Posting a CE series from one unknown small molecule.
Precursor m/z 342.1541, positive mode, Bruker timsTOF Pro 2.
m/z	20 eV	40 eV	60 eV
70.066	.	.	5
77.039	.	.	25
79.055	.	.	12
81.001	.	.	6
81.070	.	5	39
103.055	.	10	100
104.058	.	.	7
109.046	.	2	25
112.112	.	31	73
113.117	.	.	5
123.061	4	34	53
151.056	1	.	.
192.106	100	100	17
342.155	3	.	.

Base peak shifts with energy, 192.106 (C8H18NO2S+) first, then 103.055 (C8H7+) at the top of the ramp.
ADDUCT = [M+H]+
FORMULA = C17H24FNO3S
SMILES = CN(C(=O)CCc1cccc(F)c1)C1CCCCC1S(C)(=O)=O
